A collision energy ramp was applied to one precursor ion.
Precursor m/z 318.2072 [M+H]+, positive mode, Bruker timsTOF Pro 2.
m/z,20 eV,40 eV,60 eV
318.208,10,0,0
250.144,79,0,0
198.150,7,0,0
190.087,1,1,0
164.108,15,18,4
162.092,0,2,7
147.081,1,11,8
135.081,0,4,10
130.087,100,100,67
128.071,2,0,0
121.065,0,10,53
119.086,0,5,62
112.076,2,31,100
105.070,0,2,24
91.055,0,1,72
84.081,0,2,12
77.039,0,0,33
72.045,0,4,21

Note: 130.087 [C6H12NO2+] is the top peak at low CE, replaced by 112.076 [C6H10NO+] once the energy is high.
Formula	C19H27NO3
Smiles	c12ccc(C)cc1CN(C(=O)C(CC)OC1CCCC1)CCO2
